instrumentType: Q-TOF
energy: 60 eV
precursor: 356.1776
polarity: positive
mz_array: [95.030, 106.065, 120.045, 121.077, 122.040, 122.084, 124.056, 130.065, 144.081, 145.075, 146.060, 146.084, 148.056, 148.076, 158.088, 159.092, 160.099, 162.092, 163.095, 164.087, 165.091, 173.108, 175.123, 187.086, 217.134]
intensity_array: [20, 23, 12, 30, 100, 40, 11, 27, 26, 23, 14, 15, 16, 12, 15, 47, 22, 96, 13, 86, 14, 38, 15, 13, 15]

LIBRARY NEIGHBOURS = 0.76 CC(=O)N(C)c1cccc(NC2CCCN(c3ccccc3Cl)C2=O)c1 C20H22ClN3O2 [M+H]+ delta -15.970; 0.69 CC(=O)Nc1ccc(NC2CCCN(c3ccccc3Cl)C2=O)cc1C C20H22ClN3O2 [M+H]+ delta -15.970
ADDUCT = [M+H]+
FORMULA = C20H22FN3O2
FRAGMENTS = 164.087 C10H11FN+, 162.092 C10H12NO+, 159.092 C10H11N2+, 122.084 C7H10N2+, 122.040 C7H5FN+
SMILES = CC(=O)N(C)c1cccc(NC2CCCN(c3ccccc3F)C2=O)c1
NAME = N-(3-{[1-(2-fluorophenyl)-2-oxopiperidin-3-yl]amino}phenyl)-N-methylacetamide
